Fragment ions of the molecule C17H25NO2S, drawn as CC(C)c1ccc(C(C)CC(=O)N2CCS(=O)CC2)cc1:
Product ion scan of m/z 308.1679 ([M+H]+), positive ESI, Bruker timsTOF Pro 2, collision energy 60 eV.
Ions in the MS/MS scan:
INTENSE (over 30%): 91.055; 105.071; 117.070; 119.086; 132.094; 147.117
MODERATE (5 to 30%): 77.039; 79.055; 102.038; 103.055; 115.054; 120.048; 128.063; 129.070; 147.080
FAINT (up to 5%): 77.007; 107.086; 116.064; 127.056; 131.087
